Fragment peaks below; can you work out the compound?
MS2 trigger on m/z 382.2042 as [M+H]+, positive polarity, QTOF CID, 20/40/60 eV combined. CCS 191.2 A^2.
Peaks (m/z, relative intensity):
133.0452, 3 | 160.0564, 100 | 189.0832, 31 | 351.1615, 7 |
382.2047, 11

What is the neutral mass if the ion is [M+H]+? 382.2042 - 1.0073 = 381.1969 Da.
Elemental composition C21H24FN5O (+1.1 ppm, RDBE 12), picked from 51 formulas within 10 ppm.
Annotated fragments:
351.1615 C20H20FN4O+, loss of methylamine (CH5N)
189.0832 C11H10FN2+, loss of C10H15N3O
160.0564 C10H7FN+, loss of C11H18N4O
These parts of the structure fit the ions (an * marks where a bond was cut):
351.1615 *C(=O)CC(CNCc1ccc(F)c2cccnc12)C(*)c1cnn(C)c1C
189.0832 *CNCc1ccc(F)c2cccnc12
160.0564 *Cc1ccc(F)c2cccnc12
Output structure Cc1c(C2C(CNCc3ccc(F)c4cccnc34)CC(=O)N2C)cnn1C, formula C21H24FN5O.
